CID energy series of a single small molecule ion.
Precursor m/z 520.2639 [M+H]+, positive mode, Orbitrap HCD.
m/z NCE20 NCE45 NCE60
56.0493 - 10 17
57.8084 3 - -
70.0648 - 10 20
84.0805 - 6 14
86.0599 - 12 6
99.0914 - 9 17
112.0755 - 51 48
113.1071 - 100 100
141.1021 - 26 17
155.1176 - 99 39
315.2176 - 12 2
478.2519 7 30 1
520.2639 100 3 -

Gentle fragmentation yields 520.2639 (C25H33F3N7O2+) as the main ion, while stronger fragmentation makes 113.1071 (C6H13N2+) the main ion.
Fragments: 478.2519 C23H31F3N7O+; 315.2176 C18H27N4O+; 155.1176 C8H15N2O+; 141.1021 C7H13N2O+; 113.1071 C6H13N2+; 112.0755 C6H10NO+; 99.0914 C5H11N2+; 86.0599 C4H8NO+
Formula: C25H32F3N7O2
Class: Phenylpiperidines
Smiles: O=C(C)N1CCN(CCOc2ccc(C3CCN(C4=Nn5c(nnc5C(F)(F)F)CC4)CC3)cc2)CC1
